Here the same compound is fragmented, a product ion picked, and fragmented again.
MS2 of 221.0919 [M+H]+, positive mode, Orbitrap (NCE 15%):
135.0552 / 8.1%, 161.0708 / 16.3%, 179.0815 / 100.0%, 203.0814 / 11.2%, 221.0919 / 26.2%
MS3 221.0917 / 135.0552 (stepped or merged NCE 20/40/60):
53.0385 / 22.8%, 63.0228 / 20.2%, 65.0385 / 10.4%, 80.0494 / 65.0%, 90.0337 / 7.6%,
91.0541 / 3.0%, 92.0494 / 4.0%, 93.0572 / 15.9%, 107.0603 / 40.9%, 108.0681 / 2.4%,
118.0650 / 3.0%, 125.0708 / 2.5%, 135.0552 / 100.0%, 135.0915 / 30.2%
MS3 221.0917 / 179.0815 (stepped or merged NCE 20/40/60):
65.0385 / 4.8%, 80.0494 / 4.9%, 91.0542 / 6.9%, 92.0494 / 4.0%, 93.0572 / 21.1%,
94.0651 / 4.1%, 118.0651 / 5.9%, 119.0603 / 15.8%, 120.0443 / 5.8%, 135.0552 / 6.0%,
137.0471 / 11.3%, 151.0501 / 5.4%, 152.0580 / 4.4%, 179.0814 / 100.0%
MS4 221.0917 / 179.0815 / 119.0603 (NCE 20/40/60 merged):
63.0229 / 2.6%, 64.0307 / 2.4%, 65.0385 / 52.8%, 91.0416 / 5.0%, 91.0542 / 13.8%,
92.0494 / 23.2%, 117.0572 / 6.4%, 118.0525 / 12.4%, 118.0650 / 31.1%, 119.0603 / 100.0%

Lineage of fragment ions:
C11H13N2O3+, minus C4H6O2 gives C7H7N2O+
C11H13N2O3+, minus C2H2O gives C9H11N2O2+, minus C2H4O2 gives C7H7N2+
FORMULA: C11H12N2O3
SMILES: c1cc2c(cc1C(=O)O)NC(=O)CC(C)N2
